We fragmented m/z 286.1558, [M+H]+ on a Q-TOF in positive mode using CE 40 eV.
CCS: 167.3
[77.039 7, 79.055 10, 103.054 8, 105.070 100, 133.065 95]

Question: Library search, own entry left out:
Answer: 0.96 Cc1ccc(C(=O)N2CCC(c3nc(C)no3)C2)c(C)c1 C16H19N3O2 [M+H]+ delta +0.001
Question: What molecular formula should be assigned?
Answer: C16H19N3O2
Question: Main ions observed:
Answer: 133.065 C9H9O+; 105.070 C8H9+; 103.054 C8H7+; 77.039 C6H5+
Question: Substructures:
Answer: amide, benzene ring, pyrrolidine
Question: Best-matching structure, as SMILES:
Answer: Cc1noc(C2CCN(C(=O)c3cccc(C)c3C)C2)n1
